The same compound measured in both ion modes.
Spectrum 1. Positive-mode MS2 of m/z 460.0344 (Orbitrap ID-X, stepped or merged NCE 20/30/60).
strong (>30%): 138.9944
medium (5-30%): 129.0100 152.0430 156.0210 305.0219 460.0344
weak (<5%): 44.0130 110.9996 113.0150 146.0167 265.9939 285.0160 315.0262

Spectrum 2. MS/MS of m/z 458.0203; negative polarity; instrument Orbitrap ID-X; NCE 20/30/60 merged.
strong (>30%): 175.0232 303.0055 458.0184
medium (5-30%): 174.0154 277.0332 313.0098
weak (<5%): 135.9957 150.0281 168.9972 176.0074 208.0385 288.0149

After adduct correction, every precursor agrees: 459.0271 from 460.0344 as [M+H]+, 459.0276 from 458.0203 as [M-H]-.
formula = C18H11Cl2F4N5O
fragments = from the [M-H]- precursor, 303.0055 C11H4ClF4N4-; 175.0232 C5H2F3N4-; 168.9972 C7H3ClFN2-
smiles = c1c(Cl)cc(F)cc1NC(=Nc1cc(C(F)(F)F)[nH]n1)NC(=O)c1cccc(Cl)c1
name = Parimifasor
